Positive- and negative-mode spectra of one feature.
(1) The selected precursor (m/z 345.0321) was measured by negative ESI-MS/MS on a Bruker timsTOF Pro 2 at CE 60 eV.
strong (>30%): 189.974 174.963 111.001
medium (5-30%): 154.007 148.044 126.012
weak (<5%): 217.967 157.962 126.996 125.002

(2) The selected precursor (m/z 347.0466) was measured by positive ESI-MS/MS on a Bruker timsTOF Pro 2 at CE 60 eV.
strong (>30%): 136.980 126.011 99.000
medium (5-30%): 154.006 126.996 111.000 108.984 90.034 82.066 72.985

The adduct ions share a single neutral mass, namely 346.0394 from 345.0321 as [M-H]-; 346.0393 from 347.0466 as [M+H]+.
Q: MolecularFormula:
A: C13H15ClN2O5S
Q: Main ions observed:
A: from the [M-H]- precursor, 189.974 C6H5ClNO2S-, 174.963 C6H4ClO2S-, 154.007 C7H5ClNO-, 126.012 C6H5ClN-, 111.001 C6H4Cl-
Q: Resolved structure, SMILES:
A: NC(=O)c1cc(Cl)cc(S(=O)(=O)N2CCC(C(=O)O)CC2)c1
